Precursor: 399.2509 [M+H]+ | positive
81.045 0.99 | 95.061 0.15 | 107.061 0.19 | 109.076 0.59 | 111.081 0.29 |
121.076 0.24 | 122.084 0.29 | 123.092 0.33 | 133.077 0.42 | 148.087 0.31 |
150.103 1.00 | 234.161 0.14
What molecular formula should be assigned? C21H30N6O2
Major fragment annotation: 150.103 C8H12N3+; 148.087 C8H10N3+; 133.077 C8H9N2+; 123.092 C7H11N2+; 122.084 C7H10N2+; 111.081 C7H11O+; 109.076 C6H9N2+; 81.045 C4H5N2+
Functional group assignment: amide; pyrrolidine; imidazole; pyrazole
Suggested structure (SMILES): CCCC1(C(=O)NC2CN(C(=O)CCc3cn[nH]c3)CC2c2cncn2C)CC1
MS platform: Bruker timsTOF Pro 2
CE: 60 eV
CCS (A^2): 200.1
